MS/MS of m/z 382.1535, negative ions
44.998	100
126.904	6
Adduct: [M+HCOO]-
Formula: C17H24ClN3O2
Smiles: O=C(NCc1ccc(Cl)cc1)NC1CCN(C2CCOCC2)C1
Instrument: Orbitrap ID-X
Collision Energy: NCE 60%
